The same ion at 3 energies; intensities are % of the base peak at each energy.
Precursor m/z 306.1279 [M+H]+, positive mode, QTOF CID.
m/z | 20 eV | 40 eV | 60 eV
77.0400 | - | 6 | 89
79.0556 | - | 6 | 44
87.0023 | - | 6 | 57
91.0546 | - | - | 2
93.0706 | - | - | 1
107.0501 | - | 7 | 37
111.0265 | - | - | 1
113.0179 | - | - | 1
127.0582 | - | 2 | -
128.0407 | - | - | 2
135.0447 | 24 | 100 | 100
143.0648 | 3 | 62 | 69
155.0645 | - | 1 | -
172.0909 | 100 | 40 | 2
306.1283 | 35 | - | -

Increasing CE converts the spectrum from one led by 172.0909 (C7H14N3S+) to one led by 135.0447 (C8H7O2+).
Formula: C15H19N3O2S
Smiles: Cc1cccc(C(=O)NCc2nnc(C(C)(C)C)s2)c1O
Name: N-[(5-tert-butyl-1,3,4-thiadiazol-2-yl)methyl]-2-hydroxy-3-methylbenzamide
